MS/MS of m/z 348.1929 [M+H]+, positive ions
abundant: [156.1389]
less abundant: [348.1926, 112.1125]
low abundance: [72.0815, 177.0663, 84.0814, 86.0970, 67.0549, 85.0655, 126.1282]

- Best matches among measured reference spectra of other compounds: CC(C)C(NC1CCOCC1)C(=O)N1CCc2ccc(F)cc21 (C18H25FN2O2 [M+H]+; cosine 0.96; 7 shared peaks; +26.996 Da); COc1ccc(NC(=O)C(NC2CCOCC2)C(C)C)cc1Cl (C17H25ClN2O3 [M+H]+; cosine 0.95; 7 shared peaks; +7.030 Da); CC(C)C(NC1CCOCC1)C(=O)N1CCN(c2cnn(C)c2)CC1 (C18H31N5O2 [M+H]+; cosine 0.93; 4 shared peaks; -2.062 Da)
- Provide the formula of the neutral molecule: C18H25N3O4
- For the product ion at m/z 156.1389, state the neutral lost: C9H8N2O3
- Structure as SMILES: C1COCCC1NC(C(=O)Nc1ccc2oc(=O)n(C)c2c1)C(C)C
- Instrument: Bruker timsTOF Pro 2
- CE: stepped 20/40/60 eV
